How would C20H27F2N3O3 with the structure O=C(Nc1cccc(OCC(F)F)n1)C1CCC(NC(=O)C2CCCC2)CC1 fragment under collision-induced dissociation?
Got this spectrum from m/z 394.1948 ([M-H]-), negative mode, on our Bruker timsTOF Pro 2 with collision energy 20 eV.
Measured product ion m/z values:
strong (>30%): 173.053 [C7H7F2N2O-] 394.196 [C20H26F2N3O3-]
medium (5-30%): 133.041 [C7H5N2O-] 354.185 [C20H24N3O3-]
weak (<5%): 153.047 [C7H6FN2O-]
CCS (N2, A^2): 194.2
